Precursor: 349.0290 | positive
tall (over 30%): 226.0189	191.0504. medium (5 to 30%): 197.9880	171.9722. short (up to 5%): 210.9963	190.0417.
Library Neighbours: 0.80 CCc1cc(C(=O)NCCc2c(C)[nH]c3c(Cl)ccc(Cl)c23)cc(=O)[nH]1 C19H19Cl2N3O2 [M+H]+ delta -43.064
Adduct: [M+H]+
Neutral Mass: 348.0215
Candidate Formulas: C12H14Cl2N4O2S (+0.8 ppm), C20H9ClO4 (+8.0 ppm), C8H9F4N4O5P (-8.5 ppm); 139 CHNOPSFCl formulas within 10 ppm
Formula: C12H14Cl2N4O2S
Smiles: CC(C)(NS(C)(=O)=O)c1cn(-c2cc(Cl)cc(Cl)c2)nn1
Name: N-{2-[1-(3,5-dichlorophenyl)-1H-1,2,3-triazol-4-yl]propan-2-yl}methanesulfonamide
Instrument: Bruker timsTOF Pro 2
Collision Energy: 20 eV
Ccs: 258.0
